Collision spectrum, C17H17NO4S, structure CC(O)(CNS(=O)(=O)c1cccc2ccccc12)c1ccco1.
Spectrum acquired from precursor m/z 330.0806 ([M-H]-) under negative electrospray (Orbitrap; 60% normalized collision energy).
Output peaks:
142.0663 : 999, 206.0284 : 600, 191.0175 : 529, 64.9700 : 280, 143.0503 : 140, 63.9622 : 90, 67.0187 : 88, 262.0550 : 82, 141.0709 : 42, 70.0296 : 28, 180.0821 : 24, 156.0818 : 22
